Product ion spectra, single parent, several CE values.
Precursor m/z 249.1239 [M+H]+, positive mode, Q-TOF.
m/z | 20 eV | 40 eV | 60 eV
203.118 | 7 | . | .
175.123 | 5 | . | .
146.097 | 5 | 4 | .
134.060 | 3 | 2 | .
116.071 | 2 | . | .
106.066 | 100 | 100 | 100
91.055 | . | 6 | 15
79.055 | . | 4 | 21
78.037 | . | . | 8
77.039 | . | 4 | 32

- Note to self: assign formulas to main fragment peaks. 106.066 C7H8N+, 91.055 C7H7+, 79.055 C6H7+, 77.039 C6H5+
- Neutral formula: C13H16N2O3
- Record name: 2-(2-oxo-2,3,4,5-tetrahydro-1H-1,4-benzodiazepin-4-yl)butanoic acid
- Annotated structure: CCC(C(=O)O)N1CC(=O)Nc2ccccc2C1
